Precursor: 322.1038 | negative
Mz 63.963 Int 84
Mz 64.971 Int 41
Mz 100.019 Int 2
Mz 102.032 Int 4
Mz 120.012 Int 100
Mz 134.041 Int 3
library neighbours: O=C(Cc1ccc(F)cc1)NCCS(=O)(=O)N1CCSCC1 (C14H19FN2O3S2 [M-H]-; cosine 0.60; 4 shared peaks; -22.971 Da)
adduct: [M-H]-
neutral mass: 323.1104
formula: C15H18FN3O2S
smiles: c1(CN2CCC(S(=O)(=O)NC3CC3)C2)ccc(C#N)cc1F
name: 1-[(4-cyano-2-fluorophenyl)methyl]-N-cyclopropylpyrrolidine-3-sulfonamide
instrument: Bruker timsTOF Pro 2
collision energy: 40 eV
ccs: 175.8
